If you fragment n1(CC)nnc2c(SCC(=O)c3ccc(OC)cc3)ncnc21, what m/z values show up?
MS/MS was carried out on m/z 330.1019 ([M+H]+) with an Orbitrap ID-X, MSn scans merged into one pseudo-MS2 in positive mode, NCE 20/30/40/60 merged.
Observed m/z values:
TALL, 30-100%: m/z 77.0384,92.0255,135.0438
MEDIUM, 5-30%: m/z 51.0229,64.0306,95.0490,105.0446,125.0595
